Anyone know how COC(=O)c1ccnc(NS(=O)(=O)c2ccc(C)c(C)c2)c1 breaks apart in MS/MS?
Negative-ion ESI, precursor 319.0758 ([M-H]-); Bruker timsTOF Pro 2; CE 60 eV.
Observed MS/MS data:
91.0298 [0.203] "C5H3N2-"
92.0376 [1.000]
121.0634 [0.026]
136.0280 [0.268] "C6H4N2O2-"
149.0363 [0.281] "C7H5N2O2-"
151.0517 [0.187] "C7H7N2O2-"
169.0319 [0.057] "C8H9O2S-"
194.0819 [0.033]
195.0852 [0.069]
195.0924 [0.208]
CCS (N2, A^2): 177.6
